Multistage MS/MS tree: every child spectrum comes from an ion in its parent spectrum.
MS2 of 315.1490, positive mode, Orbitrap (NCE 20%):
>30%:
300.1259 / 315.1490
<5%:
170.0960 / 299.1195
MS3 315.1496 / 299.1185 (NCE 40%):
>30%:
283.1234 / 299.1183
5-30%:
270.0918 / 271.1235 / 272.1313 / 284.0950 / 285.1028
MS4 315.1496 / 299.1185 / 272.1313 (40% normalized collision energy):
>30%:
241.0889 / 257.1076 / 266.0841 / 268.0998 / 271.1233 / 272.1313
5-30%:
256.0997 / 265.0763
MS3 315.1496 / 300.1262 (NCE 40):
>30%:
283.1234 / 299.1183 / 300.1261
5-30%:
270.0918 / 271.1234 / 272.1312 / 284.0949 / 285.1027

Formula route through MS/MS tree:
C21H19N2O+, minus CH4 gives C20H15N2O+
C21H19N2O+, minus CH3 gives C20H16N2O+
Q: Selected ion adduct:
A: [M+H]+
Q: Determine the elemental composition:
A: C21H18N2O
Q: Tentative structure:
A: CN(C)c1ccc(C=C2C(=O)Nc3ccccc32)c2ccccc12
Q: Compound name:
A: MAZ51
